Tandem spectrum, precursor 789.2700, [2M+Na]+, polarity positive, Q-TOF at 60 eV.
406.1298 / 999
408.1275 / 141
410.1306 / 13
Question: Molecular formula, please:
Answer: C21H22ClN3O2
